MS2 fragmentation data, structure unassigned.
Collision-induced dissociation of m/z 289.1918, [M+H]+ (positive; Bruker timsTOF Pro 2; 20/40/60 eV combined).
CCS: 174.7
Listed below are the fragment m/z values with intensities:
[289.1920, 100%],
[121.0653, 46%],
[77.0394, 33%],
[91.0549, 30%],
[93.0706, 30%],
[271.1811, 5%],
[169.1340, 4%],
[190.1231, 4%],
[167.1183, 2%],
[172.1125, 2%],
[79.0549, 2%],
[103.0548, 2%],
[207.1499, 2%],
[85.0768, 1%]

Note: [M+H]+ assumed; M = 289.1918 - 1.0073 = 288.1845 Da.
Searched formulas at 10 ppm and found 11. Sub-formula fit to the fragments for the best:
C17H24N2O2 +2.6 ppm, 41%
C12H25ClN6 +5.6 ppm, 29%
C10H21FN8O +7.9 ppm, 37%
C17H24N2O2 is favoured by the fragmentation data (+2.6 ppm; RDBE 7).
Taking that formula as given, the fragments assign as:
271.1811 C17H23N2O+, loss of water (H2O)
121.0653 C8H9O+, loss of C9H16N2O
93.0706 C7H9+, loss of C10H16N2O2
91.0549 C7H7+, loss of C10H18N2O2; benzyl/tropylium
77.0394 C6H5+, loss of C11H20N2O2; phenyl
Assigned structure O=C(NC1CCN(Cc2ccc(CO)cc2)C1)C1CCC1; molecular formula C17H24N2O2.
